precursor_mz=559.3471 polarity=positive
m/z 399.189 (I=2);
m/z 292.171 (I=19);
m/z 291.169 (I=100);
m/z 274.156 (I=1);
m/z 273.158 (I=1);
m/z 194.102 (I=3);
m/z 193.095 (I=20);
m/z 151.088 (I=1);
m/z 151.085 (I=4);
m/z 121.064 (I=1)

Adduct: [2M+Na]+
Elemental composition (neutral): C14H24N2O3
Determine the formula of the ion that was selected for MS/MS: C28H48N4NaO6+
Exercise: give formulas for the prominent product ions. 291.169 C14H24N2NaO3+; 193.095 C8H14N2NaO2+; 151.085 C6H12N2NaO+
Structure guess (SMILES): NC(=O)CC1CCN(C(=O)CC2(O)CCCCC2)C1
Which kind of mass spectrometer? Bruker timsTOF Pro 2
Collision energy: 60 eV
Collision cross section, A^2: 231.7
